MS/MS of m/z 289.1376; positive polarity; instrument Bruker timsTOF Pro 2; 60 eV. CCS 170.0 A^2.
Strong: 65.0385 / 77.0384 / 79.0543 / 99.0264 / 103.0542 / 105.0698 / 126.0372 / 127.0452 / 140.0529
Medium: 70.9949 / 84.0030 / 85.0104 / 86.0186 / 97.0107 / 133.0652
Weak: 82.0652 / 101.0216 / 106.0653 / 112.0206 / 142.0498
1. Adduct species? [M+H]+
2. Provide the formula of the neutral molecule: C16H20N2OS
3. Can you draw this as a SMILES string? CCc1ccc(C(=O)NCCc2sc(C)nc2C)cc1
4. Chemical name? N-[2-(2,4-dimethyl-1,3-thiazol-5-yl)ethyl]-4-ethylbenzamide
